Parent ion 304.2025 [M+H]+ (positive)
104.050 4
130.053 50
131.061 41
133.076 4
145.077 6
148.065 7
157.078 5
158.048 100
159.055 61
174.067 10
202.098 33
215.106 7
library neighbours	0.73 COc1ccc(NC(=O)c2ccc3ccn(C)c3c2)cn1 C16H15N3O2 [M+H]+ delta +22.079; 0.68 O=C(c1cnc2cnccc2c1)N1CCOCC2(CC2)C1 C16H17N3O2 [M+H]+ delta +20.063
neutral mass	303.1947
formula	C17H25N3O2
fragments	159.055 C9H7N2O+, 158.048 C9H6N2O+, 130.053 C8H6N2+
rdbe	7
smiles	CCC(CC)CN(CC)C(=O)c1ccc2[nH]c(CO)nc2c1
instrument	Bruker timsTOF Pro 2
collision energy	40 eV
ccs	186.2
